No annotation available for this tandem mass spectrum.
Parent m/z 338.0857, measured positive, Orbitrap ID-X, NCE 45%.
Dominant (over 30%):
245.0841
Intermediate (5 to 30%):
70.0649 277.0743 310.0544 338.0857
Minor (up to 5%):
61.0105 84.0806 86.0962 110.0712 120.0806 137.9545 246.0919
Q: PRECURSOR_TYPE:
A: [M+H]+
Q: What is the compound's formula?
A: C19H15NO3S
Q: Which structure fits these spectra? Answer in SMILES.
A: CCS(=O)(=O)c1ccc2oc(-c3ccc4ccccc4c3)nc2c1
Q: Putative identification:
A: Ezutromid
